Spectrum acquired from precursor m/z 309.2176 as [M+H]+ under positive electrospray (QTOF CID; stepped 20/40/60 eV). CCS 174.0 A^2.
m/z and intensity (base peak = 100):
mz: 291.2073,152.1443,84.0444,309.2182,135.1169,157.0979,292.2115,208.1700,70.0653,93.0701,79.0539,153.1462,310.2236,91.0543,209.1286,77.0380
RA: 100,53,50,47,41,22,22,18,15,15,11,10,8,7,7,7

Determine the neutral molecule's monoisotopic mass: 308.2100
Identify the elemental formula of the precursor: C17H29N2O3+
Peak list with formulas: 291.2073 C17H27N2O2+; 152.1443 C10H18N+; 84.0444 C4H6NO+
What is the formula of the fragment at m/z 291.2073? C17H27N2O2+
Detected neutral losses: H2O (water) to 291.2073
Informative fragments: 70.0653 = pyrrolinium (proline/pyrrolidine immonium)
Molecular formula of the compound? C17H28N2O3
Q: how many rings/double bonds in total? 5
Which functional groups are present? amide, lactam, alcohol, pyrrolidine
Structure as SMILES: CC(C(=O)N1CCCC1C1CCCCC1O)C1CCC(=O)N1
